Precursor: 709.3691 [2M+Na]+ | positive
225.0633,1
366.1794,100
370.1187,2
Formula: C19H25N3O3
Fragments: 366.1794 C19H25N3NaO3+
Smiles: O=C(NCC(=O)N1CCc2ccccc21)N1CCC2(CCOCC2)C1
Instrument: Bruker timsTOF Pro 2
Collision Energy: 40 eV
Ccs: 266.2
